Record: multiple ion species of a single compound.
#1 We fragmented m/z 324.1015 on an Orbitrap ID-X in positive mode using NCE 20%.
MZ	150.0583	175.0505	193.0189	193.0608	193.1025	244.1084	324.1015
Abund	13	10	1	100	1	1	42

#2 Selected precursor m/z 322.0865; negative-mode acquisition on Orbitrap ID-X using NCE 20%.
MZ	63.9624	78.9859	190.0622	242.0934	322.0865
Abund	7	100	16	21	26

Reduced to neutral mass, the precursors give 323.0942 from 324.1015 as [M+H]+; 323.0938 from 322.0865 as [M-H]-.
Deduce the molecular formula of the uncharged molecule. C14H17N3O4S. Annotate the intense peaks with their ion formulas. from the [M-H]- precursor, 242.0934 C13H12N3O2-, 190.0622 C9H8N3O2-, 78.9859 CH3O2S-, 63.9624 O2S-. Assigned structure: Cc1ccc(-c2cc(C(=O)N3CCC(S(C)(=O)=O)C3)n[nH]2)o1.
